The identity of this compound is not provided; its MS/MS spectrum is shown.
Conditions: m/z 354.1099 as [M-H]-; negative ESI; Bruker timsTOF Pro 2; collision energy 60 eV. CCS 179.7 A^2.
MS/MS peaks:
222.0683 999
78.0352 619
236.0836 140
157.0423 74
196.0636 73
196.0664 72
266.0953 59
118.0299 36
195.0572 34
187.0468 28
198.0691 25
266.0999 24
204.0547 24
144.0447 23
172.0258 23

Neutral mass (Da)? 355.1168
What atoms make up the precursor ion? C18H16N3O5-
Key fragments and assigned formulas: 266.0953 C15H12N3O2-; 236.0836 C14H10N3O-; 222.0683 C13H8N3O-; 196.0664 C12H8N2O-; 195.0572 C12H7N2O-; 157.0423 C9H5N2O-; 118.0299 C7H4NO-; 78.0352 C5H4N-
Which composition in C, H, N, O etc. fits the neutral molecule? C18H17N3O5
Identify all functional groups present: carboxylic acid; amide; benzene ring; pyridine; morpholine
Report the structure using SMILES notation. O=C(Nc1cccc(C(=O)N2CCOC(C(=O)O)C2)c1)c1cccnc1
